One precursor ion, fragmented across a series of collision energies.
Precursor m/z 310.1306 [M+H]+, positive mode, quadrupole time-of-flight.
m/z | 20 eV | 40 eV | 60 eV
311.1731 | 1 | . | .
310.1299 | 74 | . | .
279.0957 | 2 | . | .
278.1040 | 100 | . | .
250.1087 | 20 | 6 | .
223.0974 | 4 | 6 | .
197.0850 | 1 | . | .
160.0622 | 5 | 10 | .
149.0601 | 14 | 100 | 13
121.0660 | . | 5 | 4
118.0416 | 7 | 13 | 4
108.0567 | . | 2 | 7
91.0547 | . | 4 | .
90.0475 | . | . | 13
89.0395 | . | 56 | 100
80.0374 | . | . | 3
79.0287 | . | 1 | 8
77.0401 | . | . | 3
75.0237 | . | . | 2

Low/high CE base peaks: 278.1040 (C15H12N5O+) / 89.0395 (C7H5+).
- Assigned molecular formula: C16H15N5O2
- Canonical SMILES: COCc1ccc(C(=O)Nc2cnn(-c3ncccn3)c2)cc1
